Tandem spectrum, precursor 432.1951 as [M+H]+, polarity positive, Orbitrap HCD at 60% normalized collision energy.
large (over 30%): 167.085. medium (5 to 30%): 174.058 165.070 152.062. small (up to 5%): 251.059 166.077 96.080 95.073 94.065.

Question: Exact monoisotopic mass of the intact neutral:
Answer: 431.1879
Question: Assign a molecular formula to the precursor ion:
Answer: C22H30N3O4S+
Question: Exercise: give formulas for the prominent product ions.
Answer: 174.058 C7H12NO2S+, 167.085 C13H11+, 166.077 C13H10+, 165.070 C13H9+, 95.073 C6H9N+
Question: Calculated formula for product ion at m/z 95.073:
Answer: C6H9N+
Question: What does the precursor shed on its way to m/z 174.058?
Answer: C15H18N2O2
Question: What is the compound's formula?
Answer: C22H29N3O4S
Question: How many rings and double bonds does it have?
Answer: 10
Question: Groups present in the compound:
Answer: methoxy, sulfonamide, urea, benzene ring, piperidine
Question: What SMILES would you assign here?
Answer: COC1(CNC(=O)NC(c2ccccc2)c2ccccc2)CCN(S(C)(=O)=O)CC1
